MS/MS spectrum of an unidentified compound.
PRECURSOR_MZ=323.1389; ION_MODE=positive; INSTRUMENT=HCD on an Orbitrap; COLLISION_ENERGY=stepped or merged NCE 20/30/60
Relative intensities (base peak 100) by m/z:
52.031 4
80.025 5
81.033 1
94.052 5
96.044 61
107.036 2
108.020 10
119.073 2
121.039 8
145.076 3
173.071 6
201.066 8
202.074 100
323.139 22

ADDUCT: [M+H]+
FORMULA: C19H18N2O3
SMILES: Cc1ccc(C)c(OCc2ccc(C(=O)Nc3ccncc3)o2)c1
NAME: 5-[(2,5-dimethylphenoxy)methyl]-N-(4-pyridinyl)-2-furamide
